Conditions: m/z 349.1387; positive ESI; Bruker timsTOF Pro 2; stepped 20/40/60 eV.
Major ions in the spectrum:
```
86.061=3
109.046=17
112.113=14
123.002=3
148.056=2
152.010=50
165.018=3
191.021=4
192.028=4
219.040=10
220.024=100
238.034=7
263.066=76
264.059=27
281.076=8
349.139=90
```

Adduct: [M+H]+
Formula: C18H21FN2O2S
Groups: amide, benzene ring, morpholine, thiazole, aryl fluoride
Smiles: CC1N(C(=O)c2csc(Cc3cccc(F)c3)n2)CCOC1(C)C
